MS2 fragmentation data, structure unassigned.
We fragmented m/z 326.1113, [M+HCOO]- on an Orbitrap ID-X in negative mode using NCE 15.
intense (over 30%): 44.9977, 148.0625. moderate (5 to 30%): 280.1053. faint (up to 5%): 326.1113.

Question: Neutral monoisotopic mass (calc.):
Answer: 281.1124
Question: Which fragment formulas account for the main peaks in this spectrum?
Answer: 280.1053 C11H14N5O4-, 148.0625 C6H6N5-
Question: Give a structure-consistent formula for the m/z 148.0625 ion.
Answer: C6H6N5-
Question: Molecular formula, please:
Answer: C11H15N5O4
Question: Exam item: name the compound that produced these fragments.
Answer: N6-Methyladenosine
Question: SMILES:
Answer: CNc1ncnc2c1ncn2C1OC(CO)C(O)C1O
